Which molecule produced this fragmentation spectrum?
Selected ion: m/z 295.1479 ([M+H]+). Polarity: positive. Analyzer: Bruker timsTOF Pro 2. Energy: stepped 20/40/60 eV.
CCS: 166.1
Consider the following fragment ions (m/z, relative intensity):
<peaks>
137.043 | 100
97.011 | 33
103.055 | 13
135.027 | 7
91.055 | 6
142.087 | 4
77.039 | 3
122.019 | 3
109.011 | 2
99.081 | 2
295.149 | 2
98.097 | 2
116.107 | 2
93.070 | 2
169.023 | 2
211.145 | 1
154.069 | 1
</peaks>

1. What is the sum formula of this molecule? C15H22N2O2S
2. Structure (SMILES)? CC1C(O)CCCN1C(=O)NC(c1cccs1)C1CC1
